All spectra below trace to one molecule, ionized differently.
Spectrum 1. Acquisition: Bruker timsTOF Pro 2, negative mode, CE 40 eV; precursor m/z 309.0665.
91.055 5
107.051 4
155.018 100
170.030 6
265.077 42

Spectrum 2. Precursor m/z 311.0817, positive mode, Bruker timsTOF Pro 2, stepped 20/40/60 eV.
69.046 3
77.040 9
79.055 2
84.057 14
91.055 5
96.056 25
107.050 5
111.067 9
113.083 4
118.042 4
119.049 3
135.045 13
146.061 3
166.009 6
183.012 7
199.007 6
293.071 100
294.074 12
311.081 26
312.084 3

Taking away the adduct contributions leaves 310.0738 from 309.0665 as [M-H]-, 310.0744 from 311.0817 as [M+H]+.
formula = C12H14N4O4S
fragments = from the [M-H]- precursor, 265.077 C11H13N4O2S-, 170.030 C7H8NO2S-, 155.018 C7H7O2S-, 107.051 C7H7O-, 91.055 C7H7-
smiles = Cc1ccc(C(=O)O)c(S(=O)(=O)NCc2nncn2C)c1
